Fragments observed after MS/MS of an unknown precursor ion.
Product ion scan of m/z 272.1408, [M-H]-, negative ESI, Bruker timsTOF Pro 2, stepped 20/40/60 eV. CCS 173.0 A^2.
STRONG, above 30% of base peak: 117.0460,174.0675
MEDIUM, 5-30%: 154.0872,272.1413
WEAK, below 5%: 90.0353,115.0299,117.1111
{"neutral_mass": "273.1477", "precursor_ion": "C15H18N3O2-", "fragments": "174.0675 C9H8N3O-, 154.0872 C8H12NO2-, 117.0460 C7H5N2-", "formula": "C15H19N3O2", "rdbe": "8", "groups": "amide, nitrile, benzene ring", "smiles": "CC(C)CCC(=O)NCC(=O)Nc1ccc(C#N)cc1"}
